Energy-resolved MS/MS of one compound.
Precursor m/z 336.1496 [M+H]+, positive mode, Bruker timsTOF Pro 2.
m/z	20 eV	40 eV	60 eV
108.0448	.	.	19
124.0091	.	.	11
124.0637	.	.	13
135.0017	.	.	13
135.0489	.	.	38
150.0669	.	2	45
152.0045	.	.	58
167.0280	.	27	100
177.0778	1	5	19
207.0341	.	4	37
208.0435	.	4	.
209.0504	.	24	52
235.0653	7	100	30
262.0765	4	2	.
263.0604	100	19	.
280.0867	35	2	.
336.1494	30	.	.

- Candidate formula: C15H21N5O2S
- Best-matching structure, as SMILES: COc1ccc(-n2cnnc2SC(C)C(=O)NC(C)(C)C)cn1
